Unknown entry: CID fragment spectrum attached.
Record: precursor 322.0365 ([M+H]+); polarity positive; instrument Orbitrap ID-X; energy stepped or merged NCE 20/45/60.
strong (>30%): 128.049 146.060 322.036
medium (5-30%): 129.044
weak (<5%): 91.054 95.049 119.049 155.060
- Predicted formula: C13H6F3N5S
- Annotation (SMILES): n1nc2sc(-c3ccc4ccccc4n3)nn2c1C(F)(F)F
